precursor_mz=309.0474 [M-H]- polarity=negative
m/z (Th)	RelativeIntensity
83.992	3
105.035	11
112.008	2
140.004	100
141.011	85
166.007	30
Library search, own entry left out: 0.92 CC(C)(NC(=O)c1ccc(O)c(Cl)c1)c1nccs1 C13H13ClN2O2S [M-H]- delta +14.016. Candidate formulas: C7H6F4N8O2 (-1.0 ppm), C14H15ClN2O2S (+1.3 ppm), C10H13F6O2P (-3.4 ppm), C19H12ClFO (-4.5 ppm), C10H15ClN2O7 (-6.8 ppm); 82 CHNOPSFCl formulas within 10 ppm. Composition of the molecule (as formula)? C14H15ClN2O2S. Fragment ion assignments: 166.007 C8H5ClNO-, 141.011 C7H6ClO-, 140.004 C7H5ClO-, 105.035 C7H5O-, 83.992 C3H2NS-. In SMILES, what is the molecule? Cc1cc(O)c(Cl)cc1C(=O)NC(C)(C)c1nccs1. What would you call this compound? 5-chloro-4-hydroxy-2-methyl-N-[2-(1,3-thiazol-2-yl)propan-2-yl]benzamide. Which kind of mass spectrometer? Bruker timsTOF Pro 2. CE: 60 eV. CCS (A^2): 175.7.
